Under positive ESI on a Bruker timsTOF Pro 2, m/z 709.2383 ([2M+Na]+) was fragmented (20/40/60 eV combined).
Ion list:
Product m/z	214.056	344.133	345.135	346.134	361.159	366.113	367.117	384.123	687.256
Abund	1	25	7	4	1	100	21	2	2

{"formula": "C19H21NO3S", "fragments": "366.113 C19H21NNaO3S+"}
